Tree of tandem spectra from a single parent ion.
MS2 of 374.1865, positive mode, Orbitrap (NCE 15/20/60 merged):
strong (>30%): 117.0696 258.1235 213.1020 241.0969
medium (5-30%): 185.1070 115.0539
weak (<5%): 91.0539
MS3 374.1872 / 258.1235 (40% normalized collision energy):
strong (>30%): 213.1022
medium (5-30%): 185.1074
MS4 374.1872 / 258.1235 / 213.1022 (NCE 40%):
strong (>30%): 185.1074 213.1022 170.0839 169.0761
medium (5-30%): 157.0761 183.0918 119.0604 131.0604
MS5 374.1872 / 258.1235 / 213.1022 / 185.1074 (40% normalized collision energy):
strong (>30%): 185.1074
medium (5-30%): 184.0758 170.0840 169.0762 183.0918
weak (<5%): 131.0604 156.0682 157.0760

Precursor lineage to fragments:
C23H24N3O2+, minus C9H8 gives C14H16N3O2+, minus CH3NO gives C13H13N2O+, minus CO gives C12H13N2+
Adduct: [M+H]+
Formula: C23H23N3O2
Smiles: O=C(CN1C(=O)C2CCCC2=Nc2ccccc21)NC1CCc2ccccc21
